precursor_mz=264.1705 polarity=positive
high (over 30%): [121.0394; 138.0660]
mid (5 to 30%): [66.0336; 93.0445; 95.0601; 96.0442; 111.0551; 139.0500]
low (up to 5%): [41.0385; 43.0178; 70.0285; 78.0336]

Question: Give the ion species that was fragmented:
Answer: [M+H]+
Question: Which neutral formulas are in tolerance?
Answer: C14H21N3O2 (-0.6 ppm), C9H22ClN7 (+2.7 ppm), C7H21N9S (-3.2 ppm), C11H22FN3O3 (-4.9 ppm)
Question: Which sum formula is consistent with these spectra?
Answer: C14H21N3O2
Question: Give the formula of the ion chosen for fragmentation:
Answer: C14H22N3O2+
Question: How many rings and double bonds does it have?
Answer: 6
Question: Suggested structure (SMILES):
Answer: CC(C)Nc1ccc(C(=O)NC2(C)CCOC2)cn1
Question: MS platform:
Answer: Orbitrap ID-X
Question: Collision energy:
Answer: 60% (normalized)
